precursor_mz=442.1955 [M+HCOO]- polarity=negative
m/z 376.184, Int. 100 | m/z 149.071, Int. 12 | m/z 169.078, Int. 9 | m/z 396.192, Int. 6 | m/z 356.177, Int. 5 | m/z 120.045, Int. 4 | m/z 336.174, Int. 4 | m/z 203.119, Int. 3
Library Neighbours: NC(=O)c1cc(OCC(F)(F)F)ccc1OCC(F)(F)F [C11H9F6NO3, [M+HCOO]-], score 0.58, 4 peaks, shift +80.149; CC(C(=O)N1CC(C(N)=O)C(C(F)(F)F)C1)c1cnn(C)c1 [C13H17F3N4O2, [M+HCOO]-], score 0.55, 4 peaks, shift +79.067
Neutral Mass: 397.1977
Formula: C20H26F3N3O2
Rdbe: 8
Smiles: C(N1CCCC(C(=O)NC2CCN(C(=O)c3ccccc3)CC2)C1)C(F)(F)F
Instrument: Bruker timsTOF Pro 2
Collision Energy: 40 eV
Ccs: 207.3
